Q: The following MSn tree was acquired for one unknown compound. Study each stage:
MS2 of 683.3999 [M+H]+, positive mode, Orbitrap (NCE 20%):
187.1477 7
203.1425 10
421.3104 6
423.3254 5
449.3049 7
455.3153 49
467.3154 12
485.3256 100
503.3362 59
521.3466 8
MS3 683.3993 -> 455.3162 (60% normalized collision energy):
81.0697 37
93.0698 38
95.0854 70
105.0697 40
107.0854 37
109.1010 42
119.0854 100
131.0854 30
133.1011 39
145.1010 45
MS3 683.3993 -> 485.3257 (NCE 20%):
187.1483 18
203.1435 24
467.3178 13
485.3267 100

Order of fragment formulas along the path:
C36H59O12+ -(C7H16O8)-> C29H43O4+
C36H59O12+ -(C6H14O7)-> C30H45O5+
Chemical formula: C36H58O12
Assigned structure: CC1(C)CCC2(C(=O)O)C(O)CC3(C)C(=CCC4C5(C)CC(O)C(OC6OC(CO)C(O)C(O)C6O)C(CO)(CO)C5CCC43C)C2C1
